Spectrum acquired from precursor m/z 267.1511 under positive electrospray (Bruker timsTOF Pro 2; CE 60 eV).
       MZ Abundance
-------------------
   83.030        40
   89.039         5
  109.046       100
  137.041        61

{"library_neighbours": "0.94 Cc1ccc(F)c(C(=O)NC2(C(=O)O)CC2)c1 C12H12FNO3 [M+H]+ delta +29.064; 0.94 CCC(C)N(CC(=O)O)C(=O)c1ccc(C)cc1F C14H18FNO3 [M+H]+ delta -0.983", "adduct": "[M+H]+", "formula": "C14H19FN2O2", "fragments": "137.041 C8H6FO+, 109.046 C7H6F+, 89.039 C7H5+", "groups": "amide, primary amine, benzene ring, morpholine, aryl fluoride", "smiles": "Cc1ccc(C(=O)N2CCOC(C(C)N)C2)c(F)c1"}
